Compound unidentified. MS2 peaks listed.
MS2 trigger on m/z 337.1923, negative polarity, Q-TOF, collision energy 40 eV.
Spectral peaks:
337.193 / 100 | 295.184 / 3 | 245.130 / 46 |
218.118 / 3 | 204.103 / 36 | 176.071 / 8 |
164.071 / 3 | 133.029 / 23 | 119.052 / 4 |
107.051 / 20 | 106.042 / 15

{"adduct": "[M-H]-", "formula": "C21H26N2O2", "smiles": "C(C1CCN(Cc2ccccc2)C1)N(C)C(=O)Cc1cccc(O)c1"}
